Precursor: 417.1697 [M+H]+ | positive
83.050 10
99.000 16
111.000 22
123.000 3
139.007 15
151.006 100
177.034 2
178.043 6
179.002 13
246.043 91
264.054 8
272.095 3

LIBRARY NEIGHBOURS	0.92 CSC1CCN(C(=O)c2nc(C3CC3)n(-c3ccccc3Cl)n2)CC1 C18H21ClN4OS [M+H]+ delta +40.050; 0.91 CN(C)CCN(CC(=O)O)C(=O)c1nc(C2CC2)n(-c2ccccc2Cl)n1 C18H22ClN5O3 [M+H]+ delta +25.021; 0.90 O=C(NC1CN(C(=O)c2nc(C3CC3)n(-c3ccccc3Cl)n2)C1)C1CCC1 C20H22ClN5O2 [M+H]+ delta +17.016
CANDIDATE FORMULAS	C11H28N8O5S2 (0.0 ppm), C18H28N2O7S (+1.7 ppm), C21H25ClN4O3 (+2.2 ppm), C15H25F4N4O3P (+5.7 ppm); 159 CHNOPSFCl formulas within 10 ppm
FORMULA	C21H25ClN4O3
PRECURSOR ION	C21H26ClN4O3+
GROUPS	amide, benzene ring, morpholine, aryl chloride
SMILES	CC1(C)CN(C(=O)c2nc(C3CC3)n(-c3ccccc3Cl)n2)CC2(CCOC2)O1
NAME	9-[1-(2-chlorophenyl)-5-cyclopropyl-1H-1,2,4-triazole-3-carbonyl]-7,7-dimethyl-2,6-dioxa-9-azaspiro[4.5]decane
INSTRUMENT	Bruker timsTOF Pro 2
COLLISION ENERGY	60 eV
CCS	198.8
